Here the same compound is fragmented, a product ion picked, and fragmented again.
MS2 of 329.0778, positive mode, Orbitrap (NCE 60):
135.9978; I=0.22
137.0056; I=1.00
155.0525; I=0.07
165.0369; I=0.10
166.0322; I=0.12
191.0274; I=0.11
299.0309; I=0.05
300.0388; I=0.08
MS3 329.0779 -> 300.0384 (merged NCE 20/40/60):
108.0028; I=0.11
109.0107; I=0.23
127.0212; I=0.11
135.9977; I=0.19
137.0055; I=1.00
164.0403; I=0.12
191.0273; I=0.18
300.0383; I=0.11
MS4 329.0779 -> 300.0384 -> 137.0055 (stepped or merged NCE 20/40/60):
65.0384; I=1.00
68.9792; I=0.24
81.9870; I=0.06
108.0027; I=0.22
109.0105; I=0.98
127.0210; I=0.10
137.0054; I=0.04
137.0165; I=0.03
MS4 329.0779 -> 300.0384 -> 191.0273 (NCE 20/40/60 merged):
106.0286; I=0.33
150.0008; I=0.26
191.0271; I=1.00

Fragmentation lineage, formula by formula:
C17H17N2OS2+ -(C2H5)-> C15H12N2OS2+ -(C8H7N2S)-> C7H5OS+
C17H17N2OS2+ -(C2H5)-> C15H12N2OS2+ -(C6H5S)-> C9H7N2OS+
{"adduct": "[M+H]+", "formula": "C17H16N2OS2", "smiles": "CCSc1cccc(C(=O)Nc2ccc3nc(C)sc3c2)c1"}
